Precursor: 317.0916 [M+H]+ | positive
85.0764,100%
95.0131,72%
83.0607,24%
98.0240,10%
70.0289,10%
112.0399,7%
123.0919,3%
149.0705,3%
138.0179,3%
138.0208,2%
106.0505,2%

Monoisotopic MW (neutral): 316.0841
Anyone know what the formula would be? C11H16N4O5S
Structure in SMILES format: CNC(=O)N1CCN(S(=O)(=O)c2ccc(C(N)=O)o2)CC1
Which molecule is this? 4-[(5-carbamoylfuran-2-yl)sulfonyl]-N-methylpiperazine-1-carboxamide
Instrument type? Bruker timsTOF Pro 2
Collision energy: 60 eV
CCS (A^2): 161.7
